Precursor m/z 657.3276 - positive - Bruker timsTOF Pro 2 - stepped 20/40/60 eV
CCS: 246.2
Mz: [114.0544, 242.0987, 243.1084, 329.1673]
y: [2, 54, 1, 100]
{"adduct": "[2M+H]+", "formula": "C19H21FN2O2", "smiles": "Cc1ccc(F)cc1CNc1ccc(C(=O)N2CCOCC2)cc1", "name": "N-[(5-fluoro-2-methylphenyl)methyl]-4-(morpholine-4-carbonyl)aniline"}
